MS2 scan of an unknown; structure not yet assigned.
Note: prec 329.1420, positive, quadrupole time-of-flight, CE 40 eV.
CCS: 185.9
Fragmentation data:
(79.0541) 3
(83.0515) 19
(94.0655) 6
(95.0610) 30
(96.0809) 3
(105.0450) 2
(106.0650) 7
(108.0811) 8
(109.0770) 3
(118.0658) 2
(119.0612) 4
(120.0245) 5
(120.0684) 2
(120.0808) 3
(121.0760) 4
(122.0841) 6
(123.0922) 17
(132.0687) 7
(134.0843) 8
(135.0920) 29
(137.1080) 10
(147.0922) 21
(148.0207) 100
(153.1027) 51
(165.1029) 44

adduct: [M+H]+
formula: C17H17FN4O2
smiles: c1c(C2OCCC2CNC(=O)c2ccc(F)c(C#N)c2)cnn1C
